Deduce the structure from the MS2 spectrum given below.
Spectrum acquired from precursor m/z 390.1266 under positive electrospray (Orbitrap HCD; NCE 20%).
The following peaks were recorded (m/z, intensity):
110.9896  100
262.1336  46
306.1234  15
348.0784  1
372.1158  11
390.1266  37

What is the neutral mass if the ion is [M+H]+? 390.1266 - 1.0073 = 389.1193 Da.
69 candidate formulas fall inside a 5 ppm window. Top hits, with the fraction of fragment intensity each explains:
C14H23N5O4S2 +0.5 ppm, 100%
C22H19N3O2S -1.2 ppm, 100%
C15H16FN9OS +2.7 ppm, 100%
Fragment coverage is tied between C22H19N3O2S and C14H23N5O4S2; the assignment is C22H19N3O2S (-1.2 ppm, RDBE 15).
Fragments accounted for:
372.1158 C22H18N3OS+, loss of water (H2O)
306.1234 C18H16N3O2+, loss of C4H4S
262.1336 C17H16N3+, loss of C5H4O2S
110.9896 C5H3OS+, loss of C17H17N3O
Substructures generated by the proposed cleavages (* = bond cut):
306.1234 *C(=O)Nc1ccc(C(C)C)cc1-c1nc2ccccc2[nH]c1=O
110.9896 *C(=O)c1cccs1
Annotation: CC(C)c1ccc(NC(=O)c2cccs2)c(-c2nc3ccccc3[nH]c2=O)c1, C22H19N3O2S
Which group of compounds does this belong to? Benzene and substituted derivatives / Anilides
